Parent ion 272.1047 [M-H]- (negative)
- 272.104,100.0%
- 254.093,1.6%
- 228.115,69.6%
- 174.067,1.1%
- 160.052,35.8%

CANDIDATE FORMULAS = C14H15N3O3 (+2.3 ppm), C11H19ClF3NO (+4.6 ppm), C9H15F4N3O2 (+7.1 ppm); 24 CHNOPSFCl formulas within 10 ppm
FORMULA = C14H15N3O3
NEUTRAL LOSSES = CO2 (carbon dioxide) to 228.115
NAME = 1-(4-oxo-3,4-dihydroquinazolin-2-yl)piperidine-4-carboxylic acid
SMILES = C1CN(c2nc3ccccc3c(=O)[nH]2)CCC1C(=O)O
INSTRUMENT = Bruker timsTOF Pro 2
COLLISION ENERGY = 20 eV
CCS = 167.4
